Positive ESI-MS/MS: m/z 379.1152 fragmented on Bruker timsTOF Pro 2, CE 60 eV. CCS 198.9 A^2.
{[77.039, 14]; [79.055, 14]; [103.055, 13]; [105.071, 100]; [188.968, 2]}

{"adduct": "[M+H]+", "neutral_mass": "378.1072", "formula": "C18H22N2O3S2", "precursor_ion": "C18H23N2O3S2+", "rdbe": "9", "groups": "amide; sulfone; tertiary amine; benzene ring; pyrrolidine; thiophene", "smiles": "Cc1ccc(CN2CCC(NC(=O)c3cc(S(C)(=O)=O)cs3)C2)cc1"}
